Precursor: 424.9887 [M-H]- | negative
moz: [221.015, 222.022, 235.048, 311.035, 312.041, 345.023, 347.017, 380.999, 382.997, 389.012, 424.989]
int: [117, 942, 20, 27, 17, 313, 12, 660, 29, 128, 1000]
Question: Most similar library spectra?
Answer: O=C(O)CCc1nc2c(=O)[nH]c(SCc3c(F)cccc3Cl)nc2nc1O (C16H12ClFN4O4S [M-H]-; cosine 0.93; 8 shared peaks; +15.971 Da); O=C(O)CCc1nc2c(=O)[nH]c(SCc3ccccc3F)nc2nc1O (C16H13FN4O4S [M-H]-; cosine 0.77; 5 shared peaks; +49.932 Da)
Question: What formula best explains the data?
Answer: C16H12Cl2N4O4S
Question: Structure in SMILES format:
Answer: O=C(O)CCc1nc2c(=O)[nH]c(SCc3c(Cl)cccc3Cl)nc2nc1O
Question: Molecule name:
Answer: 3-(2-{[(2,6-dichlorophenyl)methyl]sulfanyl}-7-hydroxy-4-oxo-3,4-dihydropteridin-6-yl)propanoic acid
Question: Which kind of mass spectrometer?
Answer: Bruker timsTOF Pro 2
Question: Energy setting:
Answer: 20 eV
Question: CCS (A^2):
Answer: 196.6
